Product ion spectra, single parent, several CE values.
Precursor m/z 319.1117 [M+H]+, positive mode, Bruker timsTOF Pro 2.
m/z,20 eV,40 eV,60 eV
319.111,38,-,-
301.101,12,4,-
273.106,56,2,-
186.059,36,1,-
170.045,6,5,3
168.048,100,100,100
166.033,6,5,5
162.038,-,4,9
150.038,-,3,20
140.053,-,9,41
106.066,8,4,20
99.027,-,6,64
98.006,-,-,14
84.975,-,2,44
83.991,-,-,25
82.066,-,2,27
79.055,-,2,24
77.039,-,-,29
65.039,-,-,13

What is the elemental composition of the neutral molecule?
C16H18N2O3S
Best-matching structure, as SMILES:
CC(C)Cc1nc(C(=O)Nc2cccc(CC(=O)O)c2)cs1
